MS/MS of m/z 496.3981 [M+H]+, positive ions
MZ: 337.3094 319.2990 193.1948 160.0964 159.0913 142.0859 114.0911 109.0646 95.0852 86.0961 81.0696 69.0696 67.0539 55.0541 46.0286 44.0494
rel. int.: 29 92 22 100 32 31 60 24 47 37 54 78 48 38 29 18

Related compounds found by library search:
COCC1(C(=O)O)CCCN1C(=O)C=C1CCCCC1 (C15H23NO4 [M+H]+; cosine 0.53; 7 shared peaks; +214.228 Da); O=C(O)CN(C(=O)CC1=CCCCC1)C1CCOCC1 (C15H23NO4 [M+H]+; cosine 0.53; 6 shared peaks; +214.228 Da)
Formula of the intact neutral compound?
C29H53NO5
Interpreted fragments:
319.2990 C22H39O+, 160.0964 C7H14NO3+, 114.0911 C6H12NO+, 95.0852 C7H11+, 81.0696 C6H9+, 69.0696 C5H9+, 67.0539 C5H7+, 55.0541 C4H7+
Assign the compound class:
Carboxylic acids and derivatives / Amino acids, peptides, and analogues
Substance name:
orlistat
Structure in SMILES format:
CCCCCCCCCCCC(CC1OC(=O)C1CCCCCC)OC(=O)C(CC(C)C)NC=O
MS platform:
Orbitrap ID-X, MSn scans merged into one pseudo-MS2
CE:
stepped or merged NCE 15/20/40/60
